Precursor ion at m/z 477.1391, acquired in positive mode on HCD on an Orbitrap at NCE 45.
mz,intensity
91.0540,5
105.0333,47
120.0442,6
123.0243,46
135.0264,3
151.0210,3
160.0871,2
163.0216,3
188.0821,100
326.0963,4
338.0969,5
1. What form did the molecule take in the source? [M+H]+
2. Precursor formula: C25H22FN4O3S+
3. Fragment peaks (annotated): 188.0821 C10H10N3O+; 123.0243 C7H4FO+; 120.0442 C7H6NO+; 105.0333 C7H5O+; 91.0540 C7H7+
4. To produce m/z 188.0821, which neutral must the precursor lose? C15H12FNO2S
5. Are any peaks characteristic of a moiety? 105.0333 = benzoyl
6. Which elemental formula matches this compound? C25H21FN4O3S
7. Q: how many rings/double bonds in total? 17
8. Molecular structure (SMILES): C(NC(=O)c1ccccc1F)c1nnc(SCC(=O)c2ccccc2)n1-c1ccccc1OC
